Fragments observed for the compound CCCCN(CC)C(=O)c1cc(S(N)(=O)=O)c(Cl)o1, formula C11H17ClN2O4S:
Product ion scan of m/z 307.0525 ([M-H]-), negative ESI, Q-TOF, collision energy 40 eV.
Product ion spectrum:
77.966/9
91.990/5
92.998/3
120.009/5
149.048/3
152.108/6
164.071/3
191.119/2
192.103/100
CCS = 173.9
